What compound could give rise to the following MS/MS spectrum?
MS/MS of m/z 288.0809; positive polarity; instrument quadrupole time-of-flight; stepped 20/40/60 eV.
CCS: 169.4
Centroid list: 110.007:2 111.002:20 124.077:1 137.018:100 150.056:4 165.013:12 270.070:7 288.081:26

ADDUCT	[M+H]+
PRECURSOR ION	C14H14N3O2S+
FORMULA	C14H13N3O2S
SMILES	COc1cccc(NC(=O)Cc2cn3ccsc3n2)c1
NAME	2-{imidazo[2,1-b][1,3]thiazol-6-yl}-N-(3-methoxyphenyl)acetamide
